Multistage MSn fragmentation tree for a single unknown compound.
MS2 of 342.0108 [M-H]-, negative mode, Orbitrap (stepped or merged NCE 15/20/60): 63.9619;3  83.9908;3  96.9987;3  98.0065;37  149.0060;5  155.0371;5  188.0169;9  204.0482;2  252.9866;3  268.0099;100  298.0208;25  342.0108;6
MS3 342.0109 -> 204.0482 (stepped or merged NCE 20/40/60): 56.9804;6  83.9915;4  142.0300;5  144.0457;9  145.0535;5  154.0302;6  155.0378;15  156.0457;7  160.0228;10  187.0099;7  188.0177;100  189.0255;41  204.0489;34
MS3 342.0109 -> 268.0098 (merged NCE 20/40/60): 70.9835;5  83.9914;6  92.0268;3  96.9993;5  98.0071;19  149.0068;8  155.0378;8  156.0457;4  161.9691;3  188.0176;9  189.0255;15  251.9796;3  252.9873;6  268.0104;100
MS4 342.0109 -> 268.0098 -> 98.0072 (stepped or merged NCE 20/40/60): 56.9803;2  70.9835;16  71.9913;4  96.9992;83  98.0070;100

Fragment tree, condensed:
C13H12NO6S2- -(C2H2O3)-> C11H10NO3S2- -(C7H6O3S)-> C4H4NS-
Anyone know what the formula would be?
C13H13NO6S2
Best-matching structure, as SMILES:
COc1cc(S(=O)(=O)Nc2ccsc2)cc(C(=O)O)c1OC
